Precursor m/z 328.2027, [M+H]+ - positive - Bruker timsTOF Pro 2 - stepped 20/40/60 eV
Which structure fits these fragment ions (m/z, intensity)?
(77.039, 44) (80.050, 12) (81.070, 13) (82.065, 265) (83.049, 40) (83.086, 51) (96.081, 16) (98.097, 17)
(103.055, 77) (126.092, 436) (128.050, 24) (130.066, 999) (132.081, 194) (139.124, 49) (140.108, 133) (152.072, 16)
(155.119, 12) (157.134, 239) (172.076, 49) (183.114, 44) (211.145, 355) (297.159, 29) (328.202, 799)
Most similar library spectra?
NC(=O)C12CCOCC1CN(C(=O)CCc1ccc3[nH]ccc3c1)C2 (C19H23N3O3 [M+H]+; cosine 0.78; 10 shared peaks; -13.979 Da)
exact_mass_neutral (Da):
327.1947
Molecular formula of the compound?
C19H25N3O2
Give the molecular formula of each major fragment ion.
211.145 C11H19N2O2+, 157.134 C8H17N2O+, 140.108 C8H14NO+, 132.081 C9H10N+, 130.066 C9H8N+, 126.092 C7H12NO+, 83.086 C6H11+, 82.065 C5H8N+
Any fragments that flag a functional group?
77.039 = phenyl
Best-matching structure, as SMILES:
CNC(=O)CC1CCN(C(=O)CCn2ccc3ccccc32)CC1
